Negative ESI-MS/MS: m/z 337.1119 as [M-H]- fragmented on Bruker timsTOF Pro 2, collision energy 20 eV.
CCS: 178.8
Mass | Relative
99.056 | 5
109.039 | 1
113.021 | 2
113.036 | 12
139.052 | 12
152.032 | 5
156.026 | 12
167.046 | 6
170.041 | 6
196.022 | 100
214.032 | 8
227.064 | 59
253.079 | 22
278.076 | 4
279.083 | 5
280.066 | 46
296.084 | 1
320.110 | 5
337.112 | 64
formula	C15H16F2N4O3
groups	amide, benzene ring, aryl fluoride
smiles	Fc1cc(F)cc(C(=O)NCC(=O)N(C)C(C)c2nc(C)no2)c1
